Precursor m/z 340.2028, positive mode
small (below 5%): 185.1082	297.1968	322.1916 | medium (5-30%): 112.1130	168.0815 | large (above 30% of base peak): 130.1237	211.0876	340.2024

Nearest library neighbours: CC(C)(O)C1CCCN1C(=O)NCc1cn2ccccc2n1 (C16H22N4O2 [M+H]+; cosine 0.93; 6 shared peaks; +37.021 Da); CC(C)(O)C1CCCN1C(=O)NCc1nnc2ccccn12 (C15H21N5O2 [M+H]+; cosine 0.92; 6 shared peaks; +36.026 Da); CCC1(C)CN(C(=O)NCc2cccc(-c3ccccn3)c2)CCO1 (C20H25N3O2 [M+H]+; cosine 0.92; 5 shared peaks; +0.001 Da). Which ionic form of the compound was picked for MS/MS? [M+H]+. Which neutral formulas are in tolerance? C18H30NO3P (-2.4 ppm), C20H25N3O2 (+2.5 ppm), C17H29ClF3N (+4.3 ppm), C13H30N3O5P (+9.5 ppm); 29 CHNOPSFCl formulas within 10 ppm. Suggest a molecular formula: C20H25N3O2. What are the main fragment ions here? 211.0876 C13H11N2O+; 168.0815 C12H10N+; 130.1237 C7H16NO+. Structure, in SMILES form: CC1CN(C(=O)NCc2cccc(-c3ccccn3)c2)CC(C)(C)O1. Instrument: Bruker timsTOF Pro 2. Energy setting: 20 eV. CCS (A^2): 181.8.
